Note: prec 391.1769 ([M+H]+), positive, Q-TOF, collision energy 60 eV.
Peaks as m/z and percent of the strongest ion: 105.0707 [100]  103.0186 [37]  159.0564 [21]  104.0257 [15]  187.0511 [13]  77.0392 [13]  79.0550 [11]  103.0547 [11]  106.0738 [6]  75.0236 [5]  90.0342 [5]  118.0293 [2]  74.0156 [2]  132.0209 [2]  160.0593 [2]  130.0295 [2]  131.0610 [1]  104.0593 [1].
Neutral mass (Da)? 390.1692. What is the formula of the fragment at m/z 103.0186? C7H3O+. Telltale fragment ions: 77.0392 = phenyl. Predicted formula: C22H22N4O3. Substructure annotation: amide, lactam, benzene ring. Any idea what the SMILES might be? Cc1ccc(CN2CCC(NC(=O)c3ccc(-c4nc(C)no4)cc3)C2=O)cc1.
